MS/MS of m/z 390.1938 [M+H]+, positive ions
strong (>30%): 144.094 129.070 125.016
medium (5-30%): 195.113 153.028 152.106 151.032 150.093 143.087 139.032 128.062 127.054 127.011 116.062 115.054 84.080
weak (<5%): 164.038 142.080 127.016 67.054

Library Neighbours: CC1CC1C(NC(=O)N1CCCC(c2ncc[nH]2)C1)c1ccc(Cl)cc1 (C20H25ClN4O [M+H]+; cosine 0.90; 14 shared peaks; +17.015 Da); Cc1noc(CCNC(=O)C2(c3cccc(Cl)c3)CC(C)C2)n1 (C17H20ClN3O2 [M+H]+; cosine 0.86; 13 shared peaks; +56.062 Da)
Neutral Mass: 389.1870
Candidate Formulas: C16H33F2NO3S2 (-1.2 ppm), C21H28ClN3O2 (-1.2 ppm), C16H34Cl2FN3S (+7.9 ppm), C16H28FN5O3S (-8.1 ppm), C15H28FN7S2 (+8.6 ppm); 78 CHNOPSFCl formulas within 10 ppm
Formula: C21H28ClN3O2
Precursor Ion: C21H29ClN3O2+
Diagnostic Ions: 125.016 = chlorobenzyl
Smiles: CC1CC1C(NC(=O)N1CCCCC1C1CNC(=O)C1)c1ccc(Cl)cc1
Instrument: Bruker timsTOF Pro 2
Collision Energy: 60 eV
Ccs: 191.7
